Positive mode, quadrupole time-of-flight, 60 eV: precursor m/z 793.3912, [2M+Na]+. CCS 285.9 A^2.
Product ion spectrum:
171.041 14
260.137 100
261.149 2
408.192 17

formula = C21H27N3O4
fragments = 260.137 C12H19N3NaO2+
smiles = CCc1ccc(O)c(C(=O)N2CCCCC2c2nnc(C3CCOCC3)o2)c1
